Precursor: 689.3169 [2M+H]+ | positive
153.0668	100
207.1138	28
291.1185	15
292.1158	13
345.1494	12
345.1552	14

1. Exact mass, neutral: 344.1536
2. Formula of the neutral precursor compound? C19H21FN2O3
3. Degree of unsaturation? 10
4. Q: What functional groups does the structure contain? amide, benzene ring, pyridine, aryl fluoride
5. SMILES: CC(NC(=O)c1ccc(=O)n(C)c1)c1ccc(OCC2CC2)c(F)c1
6. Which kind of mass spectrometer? Bruker timsTOF Pro 2
7. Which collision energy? 60 eV
8. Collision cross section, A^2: 272.1
